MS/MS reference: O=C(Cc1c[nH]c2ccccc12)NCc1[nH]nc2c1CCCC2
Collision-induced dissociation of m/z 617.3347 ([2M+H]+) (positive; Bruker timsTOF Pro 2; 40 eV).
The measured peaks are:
135.0928 142 C8H11N2+
152.1192 92 C8H14N3+
264.1502 191
291.1611 40 C18H19N4+
292.1448 37 C18H18N3O+
309.1718 999 C18H21N4O+
CCS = 244.1
